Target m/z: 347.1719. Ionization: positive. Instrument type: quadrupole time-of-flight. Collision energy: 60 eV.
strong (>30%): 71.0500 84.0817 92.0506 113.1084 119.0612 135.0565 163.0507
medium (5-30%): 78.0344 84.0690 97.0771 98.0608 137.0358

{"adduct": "[M+H]+", "neutral_mass": "346.1641", "formula": "C17H22N4O4", "fragments": "163.0507 C8H7N2O2+, 119.0612 C7H7N2+, 113.1084 C6H13N2+, 84.0817 C5H10N+, 71.0500 C4H7O+", "groups": "amide; tertiary amine; pyridine; piperazine", "smiles": "O=C(C1CCCO1)N1CCN(CCn2c(=O)oc3cccnc32)CC1", "name": "3-{2-[4-(oxolane-2-carbonyl)piperazin-1-yl]ethyl}-2H,3H-[1,3]oxazolo[4,5-b]pyridin-2-one"}
